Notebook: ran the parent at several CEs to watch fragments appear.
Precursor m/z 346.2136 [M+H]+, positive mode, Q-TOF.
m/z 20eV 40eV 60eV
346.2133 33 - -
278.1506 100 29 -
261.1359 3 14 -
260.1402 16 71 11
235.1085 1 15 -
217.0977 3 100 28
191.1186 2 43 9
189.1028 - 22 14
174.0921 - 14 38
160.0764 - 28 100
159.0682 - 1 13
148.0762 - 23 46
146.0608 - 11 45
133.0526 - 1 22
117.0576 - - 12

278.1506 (C14H20N3O3+) dominates at low energy and 160.0764 (C10H10NO+) at high energy.
formula: C19H27N3O3
smiles: O=C(NCCOC1CCCC1)N1CC2CC(C1)c1cccc(=O)n1C2
